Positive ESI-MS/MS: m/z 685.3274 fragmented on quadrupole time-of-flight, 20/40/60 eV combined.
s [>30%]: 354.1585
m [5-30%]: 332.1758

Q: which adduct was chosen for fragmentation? [2M+Na]+. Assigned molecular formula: C21H21N3O. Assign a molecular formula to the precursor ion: C42H42N6NaO2+. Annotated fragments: 354.1585 C21H21N3NaO+.
